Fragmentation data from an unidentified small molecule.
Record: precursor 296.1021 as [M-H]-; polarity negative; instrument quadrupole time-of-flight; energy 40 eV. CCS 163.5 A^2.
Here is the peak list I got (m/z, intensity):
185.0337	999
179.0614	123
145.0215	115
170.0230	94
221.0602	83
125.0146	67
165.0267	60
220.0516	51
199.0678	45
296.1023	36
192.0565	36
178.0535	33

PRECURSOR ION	C14H13F3N3O-
FORMULA	C14H14F3N3O
SMILES	CN1CC(Nc2cc(C#N)ccc2C(F)(F)F)CCC1=O
